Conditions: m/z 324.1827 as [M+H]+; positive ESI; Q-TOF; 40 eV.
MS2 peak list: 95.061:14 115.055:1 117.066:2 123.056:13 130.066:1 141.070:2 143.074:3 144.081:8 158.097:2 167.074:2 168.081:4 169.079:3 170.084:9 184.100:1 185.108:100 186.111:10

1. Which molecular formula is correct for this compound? C18H21N5O
2. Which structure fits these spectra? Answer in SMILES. Cc1cc(C)n(-c2ccccc2CNC(=O)Cc2cc(C)[nH]n2)n1
